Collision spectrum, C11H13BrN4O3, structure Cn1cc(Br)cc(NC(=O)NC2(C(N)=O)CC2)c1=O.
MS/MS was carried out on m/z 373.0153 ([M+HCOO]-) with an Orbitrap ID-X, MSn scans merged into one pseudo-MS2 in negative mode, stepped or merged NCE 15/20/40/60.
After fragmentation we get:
41.9983 100
52.0191 11
54.0348 3
78.9185 19
82.0298 19
125.0353 100
200.9664 4
327.0099 7
